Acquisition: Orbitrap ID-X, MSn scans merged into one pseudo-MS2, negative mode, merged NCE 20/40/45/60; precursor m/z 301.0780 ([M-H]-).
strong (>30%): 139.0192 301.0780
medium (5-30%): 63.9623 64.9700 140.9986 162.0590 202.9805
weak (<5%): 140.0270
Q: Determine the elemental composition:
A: C13H19ClN2O2S
Q: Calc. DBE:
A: 5
Q: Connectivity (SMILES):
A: Cc1ccc(Cl)cc1NS(=O)(=O)N1CCC(C)CC1
